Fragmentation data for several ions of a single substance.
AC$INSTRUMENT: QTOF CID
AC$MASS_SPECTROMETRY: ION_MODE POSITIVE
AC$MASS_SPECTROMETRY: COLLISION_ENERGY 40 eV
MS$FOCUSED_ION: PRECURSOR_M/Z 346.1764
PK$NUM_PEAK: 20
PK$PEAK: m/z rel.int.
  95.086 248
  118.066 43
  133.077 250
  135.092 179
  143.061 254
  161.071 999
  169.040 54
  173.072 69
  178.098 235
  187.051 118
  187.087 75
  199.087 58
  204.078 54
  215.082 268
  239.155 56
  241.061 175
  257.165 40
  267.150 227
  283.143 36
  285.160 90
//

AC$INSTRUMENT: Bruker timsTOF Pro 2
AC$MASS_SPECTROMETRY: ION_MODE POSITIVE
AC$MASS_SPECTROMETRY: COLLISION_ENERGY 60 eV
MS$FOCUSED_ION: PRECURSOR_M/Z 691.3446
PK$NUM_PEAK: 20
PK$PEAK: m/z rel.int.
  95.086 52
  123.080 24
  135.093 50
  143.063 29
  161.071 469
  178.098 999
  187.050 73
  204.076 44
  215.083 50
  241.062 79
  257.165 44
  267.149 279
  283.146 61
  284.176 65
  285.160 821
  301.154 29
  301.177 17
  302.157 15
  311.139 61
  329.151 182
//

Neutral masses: 345.1691 from 346.1764 as [M+H]+, 345.1687 from 691.3446 as [2M+H]+.
Formula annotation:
C18H23N3O4
What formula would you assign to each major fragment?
from the [2M+H]+ precursor, 285.160 C17H21N2O2+, 267.149 C17H19N2O+, 241.062 C13H9N2O3+, 178.098 C9H12N3O+, 161.071 C9H9N2O+
Translate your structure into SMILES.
NC(=O)N1CCc2ccc(NC(=O)C3(C(=O)O)CCCCCC3)cc21
